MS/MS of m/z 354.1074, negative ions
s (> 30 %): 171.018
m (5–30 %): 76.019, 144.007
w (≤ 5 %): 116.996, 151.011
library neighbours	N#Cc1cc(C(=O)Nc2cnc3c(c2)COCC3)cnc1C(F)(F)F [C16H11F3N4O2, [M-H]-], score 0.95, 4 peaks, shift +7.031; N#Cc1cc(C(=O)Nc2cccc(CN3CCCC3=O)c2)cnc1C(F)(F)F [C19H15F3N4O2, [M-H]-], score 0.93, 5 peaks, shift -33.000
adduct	[M-H]-
neutral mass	355.1144
formula	C16H16F3N3O3
smiles	N#Cc1cc(C(=O)NC2CC(O)C23CCOCC3)cnc1C(F)(F)F
name	5-cyano-N-[(1R,3R)-3-hydroxy-7-oxaspiro[3.5]nonan-1-yl]-6-(trifluoromethyl)pyridine-3-carboxamide
instrument	Bruker timsTOF Pro 2
collision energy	60 eV
ccs	178.0
